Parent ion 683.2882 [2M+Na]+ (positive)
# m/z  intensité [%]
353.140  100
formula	C17H19FN4O2
instrument	Bruker timsTOF Pro 2
collision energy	60 eV
ccs	266.3
